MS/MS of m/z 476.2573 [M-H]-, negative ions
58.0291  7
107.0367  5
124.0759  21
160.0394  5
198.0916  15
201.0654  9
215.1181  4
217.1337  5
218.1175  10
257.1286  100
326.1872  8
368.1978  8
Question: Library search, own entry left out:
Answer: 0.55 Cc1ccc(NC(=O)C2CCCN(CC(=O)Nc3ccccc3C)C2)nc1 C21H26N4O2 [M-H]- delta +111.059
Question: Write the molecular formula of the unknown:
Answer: C28H35N3O4
Question: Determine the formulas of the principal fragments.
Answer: 257.1286 C15H17N2O2-, 198.0916 C13H12NO-, 124.0759 C7H10NO-
Question: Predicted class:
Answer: Benzene and substituted derivatives / Benzoic acids and derivatives
Question: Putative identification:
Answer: 1-ACETYL-N-BENZYL-4-(N-CYCLOPENTYL4-METHOXYBENZAMIDO)PIPERIDINE-4-CARBOXAMIDE
Question: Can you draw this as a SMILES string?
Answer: COc1ccc(C(=O)N(C2CCCC2)C2(C(=O)NCc3ccccc3)CCN(C(C)=O)CC2)cc1
Question: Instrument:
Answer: Orbitrap ID-X
Question: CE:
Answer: merged NCE 20/30/60
